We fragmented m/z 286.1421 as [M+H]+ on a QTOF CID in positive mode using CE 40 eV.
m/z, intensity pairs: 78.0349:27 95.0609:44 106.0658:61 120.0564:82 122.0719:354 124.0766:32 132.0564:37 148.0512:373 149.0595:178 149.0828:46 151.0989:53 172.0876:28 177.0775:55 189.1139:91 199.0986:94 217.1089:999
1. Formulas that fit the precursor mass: C10H16FN7O2 (-0.4 ppm), C12H20ClN5O (-2.9 ppm), C13H15N7O (+3.6 ppm); 28 CHNOPSFCl formulas within 10 ppm
2. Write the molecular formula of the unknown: C13H15N7O
3. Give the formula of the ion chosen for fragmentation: C13H16N7O+
4. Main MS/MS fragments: 217.1089 C11H13N4O+; 199.0986 C11H11N4+; 189.1139 C10H13N4+; 177.0775 C8H9N4O+; 151.0989 C7H11N4+; 148.0512 C7H6N3O+; 122.0719 C6H8N3+; 120.0564 C6H6N3+
5. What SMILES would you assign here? O=c1cc(CN2CCCC2c2ncn[nH]2)[nH]c2ccnn12
